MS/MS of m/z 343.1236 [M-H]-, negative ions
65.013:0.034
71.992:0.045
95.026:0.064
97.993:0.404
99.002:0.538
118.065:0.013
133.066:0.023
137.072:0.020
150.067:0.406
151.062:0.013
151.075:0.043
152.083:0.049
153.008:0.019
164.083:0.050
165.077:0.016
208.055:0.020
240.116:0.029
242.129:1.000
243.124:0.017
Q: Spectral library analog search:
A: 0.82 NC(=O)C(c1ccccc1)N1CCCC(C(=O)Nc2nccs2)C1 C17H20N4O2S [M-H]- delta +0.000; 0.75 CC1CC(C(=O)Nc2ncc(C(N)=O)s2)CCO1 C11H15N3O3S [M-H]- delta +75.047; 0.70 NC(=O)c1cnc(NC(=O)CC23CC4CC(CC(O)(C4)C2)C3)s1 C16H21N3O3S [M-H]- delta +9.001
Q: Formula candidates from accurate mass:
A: C17H20N4O2S (+0.5 ppm), C9H19ClF2N8O2 (+6.2 ppm), C17H17FN4O3 (+7.0 ppm); 69 CHNOPSFCl formulas within 10 ppm
Q: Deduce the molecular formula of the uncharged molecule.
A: C17H20N4O2S
Q: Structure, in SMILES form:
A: NC(=O)C(c1ccccc1)N1CCC(C(=O)Nc2nccs2)CC1
Q: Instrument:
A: Bruker timsTOF Pro 2
Q: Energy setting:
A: 60 eV
Q: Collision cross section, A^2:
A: 201.7
